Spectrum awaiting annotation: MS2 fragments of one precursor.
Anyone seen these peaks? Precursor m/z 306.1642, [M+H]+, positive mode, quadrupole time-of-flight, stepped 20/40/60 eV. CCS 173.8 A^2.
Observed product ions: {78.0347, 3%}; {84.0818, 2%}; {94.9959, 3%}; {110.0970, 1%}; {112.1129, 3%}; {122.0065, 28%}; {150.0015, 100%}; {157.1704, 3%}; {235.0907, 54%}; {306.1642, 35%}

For [M+H]+ the neutral molecule weighs 306.1642 - 1.0073 = 305.1569.
How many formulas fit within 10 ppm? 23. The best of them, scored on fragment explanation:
C10H22F3N3O4 +2.2 ppm, 79%
C16H23N3OS +2.4 ppm, 100%
C9H20FN9S +7.5 ppm, 49%
Chosen: C16H23N3OS. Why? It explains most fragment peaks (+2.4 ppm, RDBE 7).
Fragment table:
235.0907 C12H15N2OS+, loss of pyrrolidine (C4H9N)
150.0015 C7H4NOS+, loss of C9H20N2
122.0065 C6H4NS+, loss of C10H20N2O
112.1129 C7H14N+, loss of C9H10N2OS
78.0347 C5H4N+, loss of C11H20N2OS
Structural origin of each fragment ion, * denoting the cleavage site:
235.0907 *CCCN(CC)C(=O)c1cc2[nH]ccc2s1
150.0015 *C(=O)c1cc2[nH]ccc2s1
122.0065 *c1cc2[nH]ccc2s1
112.1129 *CCCN1CCCC1
The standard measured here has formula C16H23N3OS and structure c1c(C(=O)N(CC)CCCN2CCCC2)sc2cc[nH]c12.
